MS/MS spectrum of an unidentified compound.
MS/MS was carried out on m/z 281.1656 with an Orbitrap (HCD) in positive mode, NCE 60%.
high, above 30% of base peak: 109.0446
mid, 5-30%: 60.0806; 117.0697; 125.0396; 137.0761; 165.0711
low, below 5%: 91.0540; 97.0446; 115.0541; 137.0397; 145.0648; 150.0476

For [M+H]+ the neutral molecule weighs 281.1656 - 1.0073 = 280.1583.
5 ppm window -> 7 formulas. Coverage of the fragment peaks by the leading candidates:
C15H21FN2O2 -1.4 ppm, 100%
C10H22ClFN6 +1.7 ppm, 27%
C18H20N2O +2.7 ppm, 15%
C8H18F2N8O +4.1 ppm, 26%
Formula C15H21FN2O2 matches the most product ion signal (-1.4 ppm, 6 rings plus double bonds).
Annotated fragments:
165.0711 C10H10FO+, loss of C5H12N2O
137.0761 C9H10F+, loss of C6H12N2O2
125.0396 C7H6FO+, loss of C8H16N2O
117.0697 C9H9+, loss of C6H13FN2O2
115.0541 C9H7+, loss of C6H15FN2O2
109.0446 C7H6F+, loss of C8H16N2O2; fluorobenzyl
60.0806 C3H10N+, loss of C12H12FNO2
Suggested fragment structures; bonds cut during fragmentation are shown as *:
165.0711 *C1CCCOc2ccc(F)cc21
125.0396 *COc1ccc(F)cc1*
60.0806 *NC(C)C
Note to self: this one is CC(C)NC(=O)CNC1CCCOc2ccc(F)cc21, C15H21FN2O2.
